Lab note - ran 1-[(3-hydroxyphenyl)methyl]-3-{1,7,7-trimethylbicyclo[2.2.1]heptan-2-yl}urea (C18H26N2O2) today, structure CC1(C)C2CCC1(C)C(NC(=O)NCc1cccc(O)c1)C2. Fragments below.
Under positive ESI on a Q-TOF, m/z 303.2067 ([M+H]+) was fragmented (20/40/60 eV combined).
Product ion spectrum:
81.0703 / 74% [C6H9+], 95.0863 / 19% [C7H11+], 107.0500 / 63% [C7H7O+], 137.1335 / 20% [C10H17+], 167.0824 / 52% [C8H11N2O2+], 303.2072 / 100% [C18H27N2O2+]
